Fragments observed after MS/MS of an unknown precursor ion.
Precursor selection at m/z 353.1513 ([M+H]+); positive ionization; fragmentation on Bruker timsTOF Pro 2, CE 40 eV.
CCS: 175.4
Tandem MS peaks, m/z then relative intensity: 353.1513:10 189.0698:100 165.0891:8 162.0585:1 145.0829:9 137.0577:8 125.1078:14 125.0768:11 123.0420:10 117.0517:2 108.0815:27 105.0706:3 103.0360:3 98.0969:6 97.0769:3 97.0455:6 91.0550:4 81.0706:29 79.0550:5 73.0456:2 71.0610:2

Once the [M+H]+ adduct is accounted for, M = 353.1513 - 1.0073 = 352.1440 Da.
76 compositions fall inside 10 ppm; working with C15H23F3N2O2S (+2.2 ppm; RDBE 4).
Peak-by-peak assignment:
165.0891 C8H12F3+, loss of C7H12N2O2S
145.0829 C8H11F2+, loss of C7H13FN2O2S
137.0577 C6H8F3+, loss of C9H16N2O2S
123.0420 C5H6F3+, loss of C10H18N2O2S
103.0360 C5H5F2+, loss of C10H19FN2O2S
98.0969 C6H12N+, loss of C9H12F3NO2S
81.0706 C6H9+, loss of C9H15F3N2O2S
Hence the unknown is N#CC1(CS(=O)(=O)NC2CCCCC2CC(F)(F)F)CCCC1, corresponding to C15H23F3N2O2S.
The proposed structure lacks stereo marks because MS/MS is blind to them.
